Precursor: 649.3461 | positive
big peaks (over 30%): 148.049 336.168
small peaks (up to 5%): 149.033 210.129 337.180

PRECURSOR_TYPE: [2M+Na]+. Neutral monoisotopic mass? 313.1790. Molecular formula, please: C18H23N3O2. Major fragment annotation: 336.168 C18H23N3NaO2+; 148.049 C5H7N3NaO+. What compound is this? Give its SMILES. CC(C)c1ccc(C(C)CC(=O)Nc2ccn(C)c(=O)n2)cc1. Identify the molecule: N-(1-methyl-2-oxo-1,2-dihydropyrimidin-4-yl)-3-[4-(propan-2-yl)phenyl]butanamide. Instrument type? Bruker timsTOF Pro 2. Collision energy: 60 eV. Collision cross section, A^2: 260.2.
